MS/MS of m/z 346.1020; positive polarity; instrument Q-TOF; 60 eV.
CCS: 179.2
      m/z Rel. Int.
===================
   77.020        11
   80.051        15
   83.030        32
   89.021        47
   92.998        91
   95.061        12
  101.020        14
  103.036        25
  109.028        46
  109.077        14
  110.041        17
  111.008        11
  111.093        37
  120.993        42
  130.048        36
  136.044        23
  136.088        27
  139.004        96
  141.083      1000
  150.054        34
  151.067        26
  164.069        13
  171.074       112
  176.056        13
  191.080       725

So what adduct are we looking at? [M+H]+
Proposed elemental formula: C14H14F3N3O4
Identify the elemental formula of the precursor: C14H15F3N3O4+
RDB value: 8
Which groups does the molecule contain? carboxylic acid; amide; furan; pyrazole; trifluoromethyl
Give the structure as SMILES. Cc1nn(C)c(C)c1C(NC(=O)c1cc(C(=O)O)co1)C(F)(F)F
